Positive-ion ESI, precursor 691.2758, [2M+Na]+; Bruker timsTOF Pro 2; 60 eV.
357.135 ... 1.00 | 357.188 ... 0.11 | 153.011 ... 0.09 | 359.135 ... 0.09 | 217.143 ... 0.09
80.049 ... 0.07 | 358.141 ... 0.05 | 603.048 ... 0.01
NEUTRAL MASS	334.1448
FORMULA	C18H23ClN2O2
FRAGMENTS	153.011 C8H6ClO+, 80.049 C5H6N+
SMILES	c1cc(C(=O)N2CC3CCN(C(C)=O)CCC3C2)c(Cl)cc1C
